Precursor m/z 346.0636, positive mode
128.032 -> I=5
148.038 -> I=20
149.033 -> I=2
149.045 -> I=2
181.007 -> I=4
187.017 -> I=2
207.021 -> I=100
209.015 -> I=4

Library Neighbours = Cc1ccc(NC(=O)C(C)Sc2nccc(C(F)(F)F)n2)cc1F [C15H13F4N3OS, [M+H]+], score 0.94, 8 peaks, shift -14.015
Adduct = [M+H]+
Candidate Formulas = C14H11F4N3OS (+1.2 ppm), C15H12F4NO2P (+6.2 ppm), C10H18Cl2FN5OS (-8.7 ppm); 110 CHNOPSFCl formulas within 10 ppm
Formula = C14H11F4N3OS
Smiles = CC(Sc1nccc(C(F)(F)F)n1)C(=O)Nc1ccccc1F
Instrument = Bruker timsTOF Pro 2
Collision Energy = 40 eV
Ccs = 172.4
